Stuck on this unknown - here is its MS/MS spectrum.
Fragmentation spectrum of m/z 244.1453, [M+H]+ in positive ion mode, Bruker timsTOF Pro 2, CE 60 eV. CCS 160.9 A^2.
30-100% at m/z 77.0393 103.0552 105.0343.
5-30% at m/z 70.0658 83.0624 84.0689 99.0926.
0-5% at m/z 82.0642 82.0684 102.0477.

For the [M+H]+ case the neutral comes to 244.1453 - 1.0073 = 243.1380 Da.
Accurate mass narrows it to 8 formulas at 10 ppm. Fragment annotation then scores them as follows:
C11H18FN3O2 -1.2 ppm, 97%
C12H22NO2P -3.3 ppm, 33%
C14H17N3O +3.5 ppm, 97%
C7H14FN9 +9.9 ppm, 84%
Tied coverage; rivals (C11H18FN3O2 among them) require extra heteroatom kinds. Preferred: C14H17N3O, +3.5 ppm, RDBE 8.
Fragment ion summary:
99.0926 C5H11N2+, loss of C9H7NO
84.0689 C4H8N2+, loss of C10H10NO
77.0393 C6H5+, loss of C8H13N3O; phenyl
70.0658 C4H8N+, loss of C10H10N2O
The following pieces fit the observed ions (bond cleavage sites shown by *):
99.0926 *CN1CCNCC1
84.0689 *N1CCNCC1
77.0393 *c1ccccc1
70.0658 *CCNCC*
So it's c1ccc(-c2cnc(CN3CCNCC3)o2)cc1, which fits C14H17N3O.
